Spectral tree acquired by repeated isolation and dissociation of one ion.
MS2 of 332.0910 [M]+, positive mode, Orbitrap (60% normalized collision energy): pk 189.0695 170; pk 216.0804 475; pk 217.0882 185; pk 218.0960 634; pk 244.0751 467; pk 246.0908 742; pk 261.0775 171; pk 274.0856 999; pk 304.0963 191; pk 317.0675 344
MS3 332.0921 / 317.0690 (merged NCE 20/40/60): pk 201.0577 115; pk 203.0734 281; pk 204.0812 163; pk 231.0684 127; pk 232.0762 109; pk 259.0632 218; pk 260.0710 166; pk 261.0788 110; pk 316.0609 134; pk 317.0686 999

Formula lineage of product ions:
C20H14NO4+, minus CH3 gives C19H11NO4+
1. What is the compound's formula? C20H14NO4+
2. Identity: Sanguinarine
3. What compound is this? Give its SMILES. C[n+]1cc2c3c(ccc2c2ccc4cc5c(cc4c21)OCO5)OCO3
